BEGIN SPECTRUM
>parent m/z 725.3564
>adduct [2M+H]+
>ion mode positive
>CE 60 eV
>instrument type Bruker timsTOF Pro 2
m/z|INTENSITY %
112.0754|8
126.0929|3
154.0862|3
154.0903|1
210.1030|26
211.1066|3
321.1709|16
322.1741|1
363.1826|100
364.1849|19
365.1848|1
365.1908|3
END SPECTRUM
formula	C21H22N4O2
smiles	CC(=O)N1CCCC(C(=O)Nc2cccc(-c3nc4ccccc4[nH]3)c2)C1
